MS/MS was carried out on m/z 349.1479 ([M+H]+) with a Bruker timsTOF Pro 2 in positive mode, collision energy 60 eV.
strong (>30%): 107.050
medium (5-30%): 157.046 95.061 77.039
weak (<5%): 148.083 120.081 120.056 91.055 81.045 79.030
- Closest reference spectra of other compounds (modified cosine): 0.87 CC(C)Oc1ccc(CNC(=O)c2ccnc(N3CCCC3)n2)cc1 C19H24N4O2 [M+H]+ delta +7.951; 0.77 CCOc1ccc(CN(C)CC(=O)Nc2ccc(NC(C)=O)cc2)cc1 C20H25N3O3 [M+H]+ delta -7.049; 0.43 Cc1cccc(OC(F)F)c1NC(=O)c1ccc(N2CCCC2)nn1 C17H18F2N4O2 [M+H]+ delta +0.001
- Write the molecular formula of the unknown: C17H18F2N4O2
- Assigned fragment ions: 157.046 C8H7F2O+, 107.050 C7H7O+
- Do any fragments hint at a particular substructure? 107.050 = hydroxybenzyl
- Annotation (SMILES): O=C(NCc1ccc(OC(F)F)cc1)c1ccc(N2CCCC2)nn1
